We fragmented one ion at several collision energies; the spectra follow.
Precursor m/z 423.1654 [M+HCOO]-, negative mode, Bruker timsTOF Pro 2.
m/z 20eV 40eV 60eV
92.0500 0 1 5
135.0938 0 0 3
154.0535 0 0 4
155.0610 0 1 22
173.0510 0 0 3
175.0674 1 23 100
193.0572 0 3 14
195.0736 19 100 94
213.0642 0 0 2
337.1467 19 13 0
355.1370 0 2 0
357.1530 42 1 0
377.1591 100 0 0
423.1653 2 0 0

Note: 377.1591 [C19H20F3N4O-] is the top peak at low CE, replaced by 175.0674 [C10H8FN2-] once the energy is high.
- Peak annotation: 377.1591 C19H20F3N4O-, 357.1530 C19H19F2N4O-, 337.1467 C19H18FN4O-, 195.0736 C10H9F2N2-, 193.0572 C10H7F2N2-, 175.0674 C10H8FN2-, 155.0610 C10H7N2-
- Elemental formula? C19H21F3N4O
- Can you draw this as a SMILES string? Cc1nc2c(c(C(F)(F)F)n1)CC(C(=O)NCCNc1ccccc1)CC2
